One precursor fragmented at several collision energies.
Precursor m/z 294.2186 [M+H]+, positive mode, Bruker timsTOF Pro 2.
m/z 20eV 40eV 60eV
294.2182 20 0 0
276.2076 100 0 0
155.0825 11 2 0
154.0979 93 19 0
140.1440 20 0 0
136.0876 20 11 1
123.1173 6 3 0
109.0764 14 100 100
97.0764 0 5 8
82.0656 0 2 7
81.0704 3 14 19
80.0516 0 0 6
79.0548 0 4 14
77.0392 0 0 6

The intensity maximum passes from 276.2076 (C16H26N3O+) at low energy to 109.0764 (C6H9N2+) at high energy.
- Fragment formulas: 276.2076 C16H26N3O+; 154.0979 C7H12N3O+; 140.1440 C9H18N+; 136.0876 C7H10N3+; 109.0764 C6H9N2+; 81.0704 C6H9+; 79.0548 C6H7+
- Formula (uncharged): C16H27N3O2
- Assigned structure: Cc1cc(C)n(CC(=O)NC(C)(CO)C2CCCCC2)n1
